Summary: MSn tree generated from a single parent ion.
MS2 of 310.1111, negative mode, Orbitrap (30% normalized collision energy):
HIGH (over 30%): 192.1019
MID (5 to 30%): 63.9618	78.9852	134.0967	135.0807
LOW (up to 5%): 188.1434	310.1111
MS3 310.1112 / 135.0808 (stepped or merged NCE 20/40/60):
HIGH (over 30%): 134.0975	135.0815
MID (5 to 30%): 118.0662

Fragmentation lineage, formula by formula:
C15H20NO4S-, minus C6H9NO3S gives C9H11O-
- Ion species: [M-H]-
- Neutral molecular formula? C15H21NO4S
- Structural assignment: CC(C)c1ccc(OCC(=O)NC2CCS(=O)(=O)C2)cc1
